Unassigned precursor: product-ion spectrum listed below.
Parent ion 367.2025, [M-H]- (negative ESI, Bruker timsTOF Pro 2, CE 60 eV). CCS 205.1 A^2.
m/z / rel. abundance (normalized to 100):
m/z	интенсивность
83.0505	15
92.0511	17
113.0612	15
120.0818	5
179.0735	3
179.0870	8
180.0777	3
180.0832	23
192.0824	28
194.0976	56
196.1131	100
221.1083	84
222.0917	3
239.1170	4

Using [M-H]-, the arithmetic 367.2025 + 1.0073 gives 368.2098 Da for M.
Formula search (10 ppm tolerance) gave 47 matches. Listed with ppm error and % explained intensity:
C22H28N2O3 -0.6 ppm, 100%
C18H24N8O +6.7 ppm, 96%
C20H25FN6 -7.3 ppm, 91%
C10H28N10O3S +8.5 ppm, 99%
Final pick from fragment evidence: C22H28N2O3, at -0.6 ppm, RDBE 10.
Taking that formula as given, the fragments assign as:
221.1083 C15H13N2-, loss of C7H14O3
196.1131 C14H14N-, loss of C8H13NO3
194.0976 C14H12N-, loss of C8H15NO3
192.0824 C14H10N-, loss of C8H17NO3
180.0832 C13H10N-, loss of C9H17NO3
179.0870 C14H11-, loss of C8H16N2O3
113.0612 C6H9O2-, loss of C16H18N2O
92.0511 C6H6N-, loss of C16H21NO3
83.0505 C5H7O-, loss of C17H20N2O2
Candidate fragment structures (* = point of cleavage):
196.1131 *c1ccccc1Nc1cccc(C)c1C
194.0976 *c1ccccc1Nc1cccc(C)c1C
113.0612 *C1(CO)CCOCC1
92.0511 *Nc1ccccc1*
Everything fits C1(CO)(CNC(=O)c2ccccc2Nc2cccc(C)c2C)CCOCC1, a C22H28N2O3 molecule.
